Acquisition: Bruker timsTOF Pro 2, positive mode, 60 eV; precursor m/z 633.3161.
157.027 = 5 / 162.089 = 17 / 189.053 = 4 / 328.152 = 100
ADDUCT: [2M+Na]+
FORMULA: C17H23NO4
PRECURSOR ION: C34H46N2NaO8+
FRAGMENTS: 328.152 C17H23NNaO4+, 162.089 C8H13NNaO+, 157.027 C8H6NaO2+
RDBE: 7
SMILES: C(=O)(C(OC)c1ccccc1)N1CCCCC1CCC(=O)O
